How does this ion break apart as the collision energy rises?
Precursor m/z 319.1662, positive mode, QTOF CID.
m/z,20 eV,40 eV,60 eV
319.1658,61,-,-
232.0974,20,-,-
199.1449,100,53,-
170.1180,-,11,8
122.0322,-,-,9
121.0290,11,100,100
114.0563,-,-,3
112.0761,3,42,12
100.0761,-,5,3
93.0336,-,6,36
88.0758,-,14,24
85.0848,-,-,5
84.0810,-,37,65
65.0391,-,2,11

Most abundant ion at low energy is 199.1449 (C10H19N2O2+); at high energy it is 121.0290 (C7H5O2+).
ADDUCT: [M+H]+
FRAGMENTS: 232.0974 C13H14NO3+, 199.1449 C10H19N2O2+, 170.1180 C9H16NO2+, 121.0290 C7H5O2+, 112.0761 C6H10NO+, 93.0336 C6H5O+, 88.0758 C4H10NO+, 84.0810 C5H10N+
FORMULA: C17H22N2O4
NAME: 2-[3-(morpholine-4-carbonyl)piperidine-1-carbonyl]phenol
SMILES: O=C(c1ccccc1O)N1CCCC(C(=O)N2CCOCC2)C1
